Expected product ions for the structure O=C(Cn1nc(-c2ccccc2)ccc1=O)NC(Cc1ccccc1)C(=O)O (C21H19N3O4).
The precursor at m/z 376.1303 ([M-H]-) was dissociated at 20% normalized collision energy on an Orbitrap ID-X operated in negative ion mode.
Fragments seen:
m/z: 118.0654 Int.: 100 "C8H8N-" / m/z: 147.0440 Int.: 236 / m/z: 158.0599 Int.: 241 "C10H8NO-" / m/z: 164.0704 Int.: 532 "C9H10NO2-" / m/z: 171.0552 Int.: 177 "C10H7N2O-" / m/z: 173.0707 Int.: 342 "C10H9N2O-" / m/z: 175.0863 Int.: 253 / m/z: 185.0706 Int.: 192 "C11H9N2O-" / m/z: 190.0495 Int.: 454 "C10H8NO3-" / m/z: 213.0654 Int.: 137 "C12H9N2O2-" / m/z: 232.1114 Int.: 255 / m/z: 376.1282 Int.: 1000 "C21H18N3O4-"
